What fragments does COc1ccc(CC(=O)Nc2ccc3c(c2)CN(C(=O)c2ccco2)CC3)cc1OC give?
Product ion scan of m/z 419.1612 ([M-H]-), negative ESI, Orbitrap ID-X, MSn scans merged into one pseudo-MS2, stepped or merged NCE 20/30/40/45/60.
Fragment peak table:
Ion m/z: 41.003 65.003 93.035 121.029 136.053 419.162
norm. int.: 7 3 44 100 34 18
